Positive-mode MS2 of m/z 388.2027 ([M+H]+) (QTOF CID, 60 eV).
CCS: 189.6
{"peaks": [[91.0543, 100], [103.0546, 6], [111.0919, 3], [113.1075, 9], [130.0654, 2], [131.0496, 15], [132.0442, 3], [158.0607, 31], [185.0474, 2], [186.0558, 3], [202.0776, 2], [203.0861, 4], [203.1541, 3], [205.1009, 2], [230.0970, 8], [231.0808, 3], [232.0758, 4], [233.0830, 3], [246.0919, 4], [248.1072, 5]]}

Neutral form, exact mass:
387.1947
Deduce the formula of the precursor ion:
C24H26N3O2+
Fragment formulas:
203.1541 C13H19N2+, 186.0558 C11H8NO2+, 158.0607 C10H8NO+, 132.0442 C8H6NO+, 113.1075 C6H13N2+, 103.0546 C8H7+, 91.0543 C7H7+
Propose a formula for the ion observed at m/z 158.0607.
C10H8NO+
Anyone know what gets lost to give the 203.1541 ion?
C11H7NO2
Which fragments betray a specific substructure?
91.0543 = benzyl/tropylium
Give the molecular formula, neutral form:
C24H25N3O2
How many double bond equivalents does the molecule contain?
14
What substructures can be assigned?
amide, tertiary amine, benzene ring, pyridine, pyrrolidine
Deduced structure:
O=C(Cc1cc2ccccc2c(=O)[nH]1)N1CC2CN(Cc3ccccc3)CC2C1
